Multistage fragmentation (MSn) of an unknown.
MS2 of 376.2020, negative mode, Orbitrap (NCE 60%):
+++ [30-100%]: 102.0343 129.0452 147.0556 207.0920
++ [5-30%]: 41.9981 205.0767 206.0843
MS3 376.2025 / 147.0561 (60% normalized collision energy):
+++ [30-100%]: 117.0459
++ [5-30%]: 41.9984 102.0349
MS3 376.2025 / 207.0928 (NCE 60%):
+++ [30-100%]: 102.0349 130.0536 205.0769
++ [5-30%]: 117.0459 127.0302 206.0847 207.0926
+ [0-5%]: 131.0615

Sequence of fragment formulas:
C23H26N3O2-, minus C9H15NO2 gives C14H11N2-
How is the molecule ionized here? [M-H]-. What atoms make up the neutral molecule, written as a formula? C23H27N3O2. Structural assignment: O=C(NC1CCCCCC1CO)C(c1ccccc1)n1cnc2ccccc21.
